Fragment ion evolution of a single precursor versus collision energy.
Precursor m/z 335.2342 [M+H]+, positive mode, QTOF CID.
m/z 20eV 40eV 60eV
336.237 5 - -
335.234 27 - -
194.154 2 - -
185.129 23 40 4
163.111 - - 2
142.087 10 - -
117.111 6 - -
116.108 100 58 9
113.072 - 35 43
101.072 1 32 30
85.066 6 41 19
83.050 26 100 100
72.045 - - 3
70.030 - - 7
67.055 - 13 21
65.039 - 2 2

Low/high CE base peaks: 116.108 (C6H14NO+) / 83.050 (C5H7O+).
{"fragments": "185.129 C9H17N2O2+; 142.087 C7H12NO2+; 116.108 C6H14NO+; 113.072 C5H9N2O+; 101.072 C4H9N2O+; 85.066 C5H9O+; 83.050 C5H7O+; 67.055 C5H7+", "formula": "C19H30N2O3", "name": "1-[2-(3-tert-butylphenoxy)ethyl]-3-methyl-3-(oxan-4-yl)urea", "smiles": "CN(C(=O)NCCOc1cccc(C(C)(C)C)c1)C1CCOCC1"}
